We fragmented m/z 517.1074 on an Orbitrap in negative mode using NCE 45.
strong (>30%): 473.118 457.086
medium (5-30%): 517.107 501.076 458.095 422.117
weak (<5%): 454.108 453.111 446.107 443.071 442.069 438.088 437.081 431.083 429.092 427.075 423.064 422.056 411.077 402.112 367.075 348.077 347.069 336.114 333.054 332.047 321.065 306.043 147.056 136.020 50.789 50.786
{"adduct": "[M-H]-", "formula": "C27H20ClFN4O4", "smiles": "COc1cc(Nc2ncc3c(n2)-c2ccc(Cl)cc2C(c2c(F)cccc2OC)=NC3)ccc1C(=O)O", "name": "Alisertib"}
